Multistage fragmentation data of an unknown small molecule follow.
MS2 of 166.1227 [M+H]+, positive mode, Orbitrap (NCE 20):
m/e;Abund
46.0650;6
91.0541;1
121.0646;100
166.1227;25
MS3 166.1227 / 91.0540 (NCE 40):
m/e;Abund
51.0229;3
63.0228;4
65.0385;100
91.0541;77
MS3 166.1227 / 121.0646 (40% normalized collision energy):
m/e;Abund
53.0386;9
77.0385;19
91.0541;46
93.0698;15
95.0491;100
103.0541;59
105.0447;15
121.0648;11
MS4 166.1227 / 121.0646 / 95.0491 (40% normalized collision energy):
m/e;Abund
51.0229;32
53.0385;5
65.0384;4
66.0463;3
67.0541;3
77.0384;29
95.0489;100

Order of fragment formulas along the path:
C10H16NO+, minus C3H9NO gives C7H7+
C10H16NO+, minus C2H7N gives C8H9O+, minus C2H2 gives C6H7O+
Formula	C10H15NO
Smiles	CN(C)CCc1ccc(O)cc1
Name	Hordenine
